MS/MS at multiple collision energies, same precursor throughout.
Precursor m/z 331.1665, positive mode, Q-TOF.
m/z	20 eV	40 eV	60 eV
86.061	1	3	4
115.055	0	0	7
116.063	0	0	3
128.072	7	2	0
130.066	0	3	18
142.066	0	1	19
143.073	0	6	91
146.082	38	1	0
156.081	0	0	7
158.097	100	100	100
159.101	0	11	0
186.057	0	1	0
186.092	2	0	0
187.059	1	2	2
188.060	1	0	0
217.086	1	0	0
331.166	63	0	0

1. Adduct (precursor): [M+H]+
2. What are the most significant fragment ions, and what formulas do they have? 158.097 C11H12N+, 146.082 C6H12NO3+, 143.073 C10H9N+, 142.066 C10H8N+, 130.066 C9H8N+
3. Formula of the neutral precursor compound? C18H22N2O4
4. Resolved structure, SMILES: CCc1cccc2c(CC(=O)N3CCOC(CC(=O)O)C3)c[nH]c12
5. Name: 2-{4-[2-(7-ethyl-1H-indol-3-yl)acetyl]morpholin-2-yl}acetic acid
